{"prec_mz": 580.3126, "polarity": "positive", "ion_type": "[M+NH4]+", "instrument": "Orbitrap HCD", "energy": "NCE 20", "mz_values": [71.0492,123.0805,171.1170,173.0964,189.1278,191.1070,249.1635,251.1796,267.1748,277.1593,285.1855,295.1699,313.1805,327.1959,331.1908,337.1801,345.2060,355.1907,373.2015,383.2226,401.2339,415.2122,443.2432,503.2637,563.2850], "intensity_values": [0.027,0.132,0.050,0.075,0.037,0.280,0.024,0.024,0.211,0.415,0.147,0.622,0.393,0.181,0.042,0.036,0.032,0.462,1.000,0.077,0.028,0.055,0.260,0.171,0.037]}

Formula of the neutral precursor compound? C30H42O10
Single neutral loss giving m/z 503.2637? C2H7NO2
Which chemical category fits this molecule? Lipids and lipid-like molecules > Prenol lipids > Diterpenoids
Assigned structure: CCCC(=O)OC1C(C)CC2(OC(C)=O)C(=O)C3(C)C4CC(C)(C)C(OC(C)=O)C4C(=O)C3(C)C(OC(C)=O)C12
